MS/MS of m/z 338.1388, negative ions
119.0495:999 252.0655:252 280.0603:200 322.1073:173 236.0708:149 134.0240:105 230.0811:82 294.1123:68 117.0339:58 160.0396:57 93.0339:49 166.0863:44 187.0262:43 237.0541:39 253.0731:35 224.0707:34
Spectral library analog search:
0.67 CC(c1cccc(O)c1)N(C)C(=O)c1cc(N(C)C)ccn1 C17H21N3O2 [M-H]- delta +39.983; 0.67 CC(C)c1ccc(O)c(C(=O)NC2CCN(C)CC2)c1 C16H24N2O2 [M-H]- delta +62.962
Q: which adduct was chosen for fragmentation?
[M-H]-
Neutral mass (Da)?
339.1471
Molecular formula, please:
C20H21NO4
Note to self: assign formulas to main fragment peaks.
280.0603 C16H10NO4-; 252.0655 C15H10NO3-; 119.0495 C8H7O-
Write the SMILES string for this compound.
c1cc(NC(=O)CCC)cc2c1OC(c1ccc(OC)cc1)CC2=O
Which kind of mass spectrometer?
Orbitrap ID-X
CE:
NCE 60%
